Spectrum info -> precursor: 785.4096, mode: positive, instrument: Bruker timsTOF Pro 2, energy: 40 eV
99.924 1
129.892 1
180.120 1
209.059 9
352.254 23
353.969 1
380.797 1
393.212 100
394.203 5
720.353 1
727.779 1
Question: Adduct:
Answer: [2M+H]+
Question: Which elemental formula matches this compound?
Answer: C20H26F2N4O2
